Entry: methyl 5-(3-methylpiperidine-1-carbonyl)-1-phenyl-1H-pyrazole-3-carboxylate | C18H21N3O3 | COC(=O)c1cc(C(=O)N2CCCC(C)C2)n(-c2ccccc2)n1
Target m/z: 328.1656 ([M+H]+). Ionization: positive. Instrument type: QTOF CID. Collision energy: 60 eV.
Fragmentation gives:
77.0393:100 81.0711:13 83.0862:39 84.0815:49 98.0970:74 115.0552:34 116.0513:39 126.0921:33 141.0451:8 142.0534:19 143.0617:53 169.0400:11 171.0560:25 197.0352:17 199.0512:12 296.1398:40
CCS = 178.4
